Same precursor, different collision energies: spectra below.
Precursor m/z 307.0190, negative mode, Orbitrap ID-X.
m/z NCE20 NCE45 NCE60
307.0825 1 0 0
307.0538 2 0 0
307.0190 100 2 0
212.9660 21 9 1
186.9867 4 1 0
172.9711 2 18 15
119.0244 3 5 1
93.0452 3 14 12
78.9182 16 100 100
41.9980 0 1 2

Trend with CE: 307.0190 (C12H12BrN4O-) dominant early, 78.9182 (Br-) dominant late.
So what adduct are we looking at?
[M-H]-
Assigned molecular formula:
C12H13BrN4O
SMILES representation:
Cc1nn(CC(=O)Nc2cccnc2)c(C)c1Br
